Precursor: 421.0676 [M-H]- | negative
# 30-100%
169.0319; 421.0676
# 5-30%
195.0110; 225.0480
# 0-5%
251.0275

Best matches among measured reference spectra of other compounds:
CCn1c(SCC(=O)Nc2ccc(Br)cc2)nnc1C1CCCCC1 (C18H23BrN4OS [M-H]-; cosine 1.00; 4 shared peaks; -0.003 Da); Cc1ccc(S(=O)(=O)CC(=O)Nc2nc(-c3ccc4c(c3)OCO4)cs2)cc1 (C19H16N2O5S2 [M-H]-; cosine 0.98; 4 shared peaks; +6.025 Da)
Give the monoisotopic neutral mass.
422.0759
Possible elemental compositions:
C15H21ClFN4O3PS (+1.0 ppm), C14H17ClF2N6O3S (+2.2 ppm), C22H18N2O3S2 (-2.4 ppm), C12H23ClN2O10S (-3.1 ppm); 152 CHNOPSFCl formulas within 5 ppm
Composition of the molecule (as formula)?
C22H18N2O3S2
Which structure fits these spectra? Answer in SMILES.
c1cc(C)ccc1S(=O)(=O)CC(=O)Nc1nc(-c2ccc3ccccc3c2)cs1
Which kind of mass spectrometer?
Orbitrap ID-X
Collision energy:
NCE 20
